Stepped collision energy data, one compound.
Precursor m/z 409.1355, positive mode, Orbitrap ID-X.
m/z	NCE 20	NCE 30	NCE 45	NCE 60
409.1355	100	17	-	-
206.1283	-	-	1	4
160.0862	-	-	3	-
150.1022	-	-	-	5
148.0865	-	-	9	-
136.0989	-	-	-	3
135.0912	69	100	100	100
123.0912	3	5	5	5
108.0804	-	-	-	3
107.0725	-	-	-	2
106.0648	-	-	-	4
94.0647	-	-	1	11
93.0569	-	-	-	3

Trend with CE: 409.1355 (C18H25N4O3S2+) dominant early, 135.0912 (C8H11N2+) dominant late.
1. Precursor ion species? [M+H]+
2. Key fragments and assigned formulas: 135.0912 C8H11N2+; 94.0647 C6H8N+
3. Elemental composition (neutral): C18H24N4O3S2
4. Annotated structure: CN(C)c1ccc(CNC(=O)C2CCN(S(=O)(=O)c3cccs3)CC2)cn1
